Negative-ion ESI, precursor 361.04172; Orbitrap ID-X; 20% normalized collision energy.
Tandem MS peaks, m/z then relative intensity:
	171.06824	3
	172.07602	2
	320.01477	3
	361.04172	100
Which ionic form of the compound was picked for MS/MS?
[M-H]-
Neutral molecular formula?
C17H15ClN2O3S
Resolved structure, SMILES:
n1oc(C)c(-c2ccc(S(=O)(=O)Nc3ccc(Cl)cc3)cc2)c1C
Molecule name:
N-(4-CHLOROPHENYL)-4-(3,5-DIMETHYL-1,2-OXAZOL-4-YL)BENZENE-1-SULFONAMIDE
